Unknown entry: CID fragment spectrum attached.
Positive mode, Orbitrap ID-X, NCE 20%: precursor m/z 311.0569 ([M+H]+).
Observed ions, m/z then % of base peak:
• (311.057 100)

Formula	C13H9F3N4S
Smiles	n12nc(C3CC3)sc1nnc2-c1cccc(C(F)(F)F)c1
